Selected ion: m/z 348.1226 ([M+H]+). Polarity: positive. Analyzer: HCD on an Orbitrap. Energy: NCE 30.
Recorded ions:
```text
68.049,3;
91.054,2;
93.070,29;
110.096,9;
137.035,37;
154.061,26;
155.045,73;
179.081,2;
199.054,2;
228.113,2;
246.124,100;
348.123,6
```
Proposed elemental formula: C16H18ClN5O2
Q: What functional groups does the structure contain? amide, piperidine, pyrrolidine, pyrazole, aryl chloride
Annotation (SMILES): Cn1nc(C(=O)N2C3CCC2CC(n2cc(Cl)cn2)C3)ccc1=O
